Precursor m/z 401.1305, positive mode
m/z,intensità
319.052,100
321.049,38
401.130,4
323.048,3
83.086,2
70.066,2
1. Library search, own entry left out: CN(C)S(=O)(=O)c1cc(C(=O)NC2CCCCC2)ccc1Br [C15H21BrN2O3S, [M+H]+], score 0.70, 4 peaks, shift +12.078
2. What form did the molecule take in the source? [M+H]+
3. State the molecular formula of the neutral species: C18H25ClN2O4S
4. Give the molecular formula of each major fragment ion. 319.052 C12H16ClN2O4S+
5. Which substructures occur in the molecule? amide; sulfonamide; benzene ring; pyrrolidine; aryl chloride
6. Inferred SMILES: O=C(COC1CCCCC1)Nc1ccc(Cl)c(S(=O)(=O)N2CCCC2)c1
7. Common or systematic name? N-[4-chloro-3-(pyrrolidine-1-sulfonyl)phenyl]-2-(cyclohexyloxy)acetamide
8. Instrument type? Bruker timsTOF Pro 2
9. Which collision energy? 20 eV
10. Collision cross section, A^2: 201.0
